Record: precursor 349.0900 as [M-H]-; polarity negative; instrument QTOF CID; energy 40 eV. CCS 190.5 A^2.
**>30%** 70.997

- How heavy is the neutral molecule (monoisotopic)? 350.0968
- Elemental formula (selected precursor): C16H18ClN4OS-
- What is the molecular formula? C16H19ClN4OS
- Degree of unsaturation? 9
- Which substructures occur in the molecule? amide, tertiary amine, benzene ring, piperidine, aryl chloride
- Name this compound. N-{1-[(4-chlorophenyl)methyl]piperidin-4-yl}-4-methyl-1,2,3-thiadiazole-5-carboxamide
- Tentative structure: Cc1nnsc1C(=O)NC1CCN(Cc2ccc(Cl)cc2)CC1
